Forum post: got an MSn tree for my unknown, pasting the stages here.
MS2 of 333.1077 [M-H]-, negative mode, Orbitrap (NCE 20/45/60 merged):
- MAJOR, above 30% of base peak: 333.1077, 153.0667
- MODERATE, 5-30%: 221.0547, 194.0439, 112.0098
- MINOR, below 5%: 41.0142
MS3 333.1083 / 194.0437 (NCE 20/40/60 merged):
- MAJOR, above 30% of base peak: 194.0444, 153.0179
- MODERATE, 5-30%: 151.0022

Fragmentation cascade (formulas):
C17H18FN2O2S-, minus C7H9NO2 gives C10H9FNS-
{"formula": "C17H19FN2O2S", "smiles": "Cc1nc(NC(=O)C2CCCOC2)sc1Cc1ccc(F)cc1"}
